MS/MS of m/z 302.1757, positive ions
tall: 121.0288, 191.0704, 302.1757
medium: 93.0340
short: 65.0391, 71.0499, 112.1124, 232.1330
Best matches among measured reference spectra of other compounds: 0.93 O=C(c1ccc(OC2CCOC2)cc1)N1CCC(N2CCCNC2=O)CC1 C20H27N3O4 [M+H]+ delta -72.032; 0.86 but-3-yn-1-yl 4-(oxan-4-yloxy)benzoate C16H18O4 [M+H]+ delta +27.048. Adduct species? [M+H]+. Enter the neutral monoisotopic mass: 301.1678. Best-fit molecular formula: C18H23NO3. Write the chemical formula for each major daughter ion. 191.0704 C11H11O3+, 121.0288 C7H5O2+, 93.0340 C6H5O+. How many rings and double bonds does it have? 8. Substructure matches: amide; benzene ring; piperidine. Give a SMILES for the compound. O=C(c1ccc(OC2CCOC2)cc1)N1CCC2(CC1)CC2. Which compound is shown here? 6-[4-(oxolan-3-yloxy)benzoyl]-6-azaspiro[2.5]octane. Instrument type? Bruker timsTOF Pro 2. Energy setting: 20/40/60 eV combined.
